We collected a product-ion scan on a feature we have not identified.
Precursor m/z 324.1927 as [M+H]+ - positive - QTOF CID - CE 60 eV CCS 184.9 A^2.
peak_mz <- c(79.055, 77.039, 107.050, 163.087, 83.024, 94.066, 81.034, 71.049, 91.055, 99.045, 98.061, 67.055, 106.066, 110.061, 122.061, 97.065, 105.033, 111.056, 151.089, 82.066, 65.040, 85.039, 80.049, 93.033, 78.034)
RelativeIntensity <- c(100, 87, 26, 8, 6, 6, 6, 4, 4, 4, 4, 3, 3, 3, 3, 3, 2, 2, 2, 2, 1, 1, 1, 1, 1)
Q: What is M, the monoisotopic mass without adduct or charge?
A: 323.1845
Q: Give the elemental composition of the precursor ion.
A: C16H26N3O4+
Q: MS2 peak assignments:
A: 107.050 C7H7O+, 79.055 C6H7+, 77.039 C6H5+
Q: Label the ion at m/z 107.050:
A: C7H7O+
Q: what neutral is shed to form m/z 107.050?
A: C9H19N3O3
Q: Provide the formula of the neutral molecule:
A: C16H25N3O4
Q: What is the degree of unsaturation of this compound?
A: 6
Q: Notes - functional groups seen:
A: amide; alcohol
Q: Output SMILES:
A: CCOC1CC(C(=O)NCC2CC(c3nc(C)no3)CC2O)C1
